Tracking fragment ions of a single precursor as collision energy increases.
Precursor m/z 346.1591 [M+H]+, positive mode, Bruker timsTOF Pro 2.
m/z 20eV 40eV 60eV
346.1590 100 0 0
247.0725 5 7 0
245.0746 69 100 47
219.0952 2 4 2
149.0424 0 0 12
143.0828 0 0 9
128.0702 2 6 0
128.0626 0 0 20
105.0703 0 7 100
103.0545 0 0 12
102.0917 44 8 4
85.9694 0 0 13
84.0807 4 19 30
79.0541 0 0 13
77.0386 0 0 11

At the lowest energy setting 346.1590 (C18H24N3O2S+) is the base peak; at the highest, 105.0703 (C8H9+) is.
For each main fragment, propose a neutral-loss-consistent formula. 245.0746 C13H13N2OS+; 105.0703 C8H9+; 103.0545 C8H7+; 102.0917 C5H12NO+; 84.0807 C5H10N+; 79.0541 C6H7+; 77.0386 C6H5+
Top-ranked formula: C18H23N3O2S
Structure, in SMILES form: Cc1cccc(Cc2sc(NC(=O)N3CCC(O)CC3)nc2C)c1
